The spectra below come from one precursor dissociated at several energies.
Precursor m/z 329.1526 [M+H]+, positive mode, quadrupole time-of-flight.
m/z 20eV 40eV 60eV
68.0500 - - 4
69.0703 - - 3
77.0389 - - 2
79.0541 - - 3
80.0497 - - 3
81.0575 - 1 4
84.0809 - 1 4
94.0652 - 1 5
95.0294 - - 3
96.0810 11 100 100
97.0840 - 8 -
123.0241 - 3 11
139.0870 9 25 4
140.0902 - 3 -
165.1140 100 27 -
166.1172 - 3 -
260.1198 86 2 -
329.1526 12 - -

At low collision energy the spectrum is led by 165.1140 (C8H13N4+); at high energy, 96.0810 (C6H10N+) takes over.
Q: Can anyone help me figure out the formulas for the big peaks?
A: 260.1198 C14H15FN3O+, 165.1140 C8H13N4+, 96.0810 C6H10N+
Q: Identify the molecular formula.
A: C16H17FN6O
Q: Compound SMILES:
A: Fc1ccc(-c2nnc(CN3CCCC3Cn3cncn3)o2)cc1
